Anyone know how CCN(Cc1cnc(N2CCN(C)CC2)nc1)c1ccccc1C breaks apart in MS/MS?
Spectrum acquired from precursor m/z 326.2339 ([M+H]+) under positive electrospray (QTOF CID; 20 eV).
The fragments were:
136.087 31
191.130 5
193.145 100
269.176 5
326.234 85
CCS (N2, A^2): 183.6
